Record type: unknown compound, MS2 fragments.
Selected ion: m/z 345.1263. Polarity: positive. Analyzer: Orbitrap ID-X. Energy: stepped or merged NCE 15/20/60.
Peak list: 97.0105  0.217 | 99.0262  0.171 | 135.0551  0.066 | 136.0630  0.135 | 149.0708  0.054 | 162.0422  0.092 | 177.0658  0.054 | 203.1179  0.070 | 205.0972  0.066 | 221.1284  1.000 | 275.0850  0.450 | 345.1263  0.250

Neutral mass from [M+H]+: 345.1263 - 1.0073 = 344.1190 Da.
Got 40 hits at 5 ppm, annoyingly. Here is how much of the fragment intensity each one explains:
C13H21ClN6OS +1.2 ppm, 96%
C18H20N2O3S -1.3 ppm, 100%
C12H21N6O2PS +1.7 ppm, 100%
C11H17FN8O2S +3.2 ppm, 100%
Tie-break: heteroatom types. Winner C18H20N2O3S (-1.3 ppm, RDBE 10); runner-up C12H21N6O2PS needs more element kinds.
Fragment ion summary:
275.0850 C14H15N2O2S+, loss of C4H6O
221.1284 C12H17N2O2+, loss of C6H4OS
205.0972 C11H13N2O2+, loss of C7H8OS
203.1179 C12H15N2O+, loss of C6H6O2S
162.0422 C8H6N2O2+, loss of C10H15OS
136.0630 C7H8N2O+, loss of C11H13O2S
135.0551 C7H7N2O+, loss of C11H14O2S
99.0262 C5H7S+, loss of C13H14N2O3
97.0105 C5H5S+, loss of C13H16N2O3
Fragments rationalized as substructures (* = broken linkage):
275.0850 *COc1ccc(NC(=O)Cc2cccs2)cc1N(*)C
221.1284 *Nc1ccc2c(c1)N(C)C(=O)C(C)(C)CO2
99.0262 *Cc1cccs1
97.0105 *Cc1cccs1
Annotation: CN1C(=O)C(C)(C)COc2ccc(NC(=O)Cc3cccs3)cc21, C18H20N2O3S
